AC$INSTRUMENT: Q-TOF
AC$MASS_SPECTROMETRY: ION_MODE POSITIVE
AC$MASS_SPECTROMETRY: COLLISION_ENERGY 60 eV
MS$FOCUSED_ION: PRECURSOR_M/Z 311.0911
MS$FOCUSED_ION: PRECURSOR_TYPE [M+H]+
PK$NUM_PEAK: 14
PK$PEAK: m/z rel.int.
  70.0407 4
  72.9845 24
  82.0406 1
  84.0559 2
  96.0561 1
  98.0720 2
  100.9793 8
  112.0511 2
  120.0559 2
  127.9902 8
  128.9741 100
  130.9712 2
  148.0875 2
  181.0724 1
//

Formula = C13H15ClN4O3
Smiles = CCn1cnnc1C1CN(C(=O)c2ccc(Cl)o2)CCO1
